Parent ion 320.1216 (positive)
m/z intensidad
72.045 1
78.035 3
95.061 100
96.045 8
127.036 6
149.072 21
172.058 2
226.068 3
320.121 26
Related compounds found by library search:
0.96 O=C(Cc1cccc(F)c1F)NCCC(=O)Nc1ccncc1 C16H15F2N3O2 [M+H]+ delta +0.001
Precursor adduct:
[M+H]+
Which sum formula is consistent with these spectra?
C16H15F2N3O2
Neutral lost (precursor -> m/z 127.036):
C9H11N3O2
Can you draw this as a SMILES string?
c1cc(F)c(CC(=O)NCCC(=O)Nc2ccncc2)c(F)c1
Name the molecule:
3-[2-(2,6-difluorophenyl)acetamido]-N-(pyridin-4-yl)propanamide
MS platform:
Bruker timsTOF Pro 2
CE:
20/40/60 eV combined
CCS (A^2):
175.7
